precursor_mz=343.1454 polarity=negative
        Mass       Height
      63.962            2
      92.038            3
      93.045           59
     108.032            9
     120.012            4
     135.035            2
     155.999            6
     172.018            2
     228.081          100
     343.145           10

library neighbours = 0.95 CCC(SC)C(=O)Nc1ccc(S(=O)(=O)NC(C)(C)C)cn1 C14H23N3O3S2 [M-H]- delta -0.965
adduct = [M-H]-
formula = C14H24N4O4S
fragments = 228.081 C9H14N3O2S-, 155.999 C5H4N2O2S-, 120.012 C3H6NO2S-, 93.045 C5H5N2-, 92.038 C5H4N2-
rdbe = 5
groups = alcohol, sulfonamide, urea, pyridine
smiles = O=S(=O)(NC(C)(C)C)c1ccc(NC(=O)NC(CC)CO)nc1
name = 1-[5-(tert-butylsulfamoyl)pyridin-2-yl]-3-[(2R)-1-hydroxybutan-2-yl]urea
instrument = Orbitrap ID-X
collision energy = stepped or merged NCE 15/20/30/60
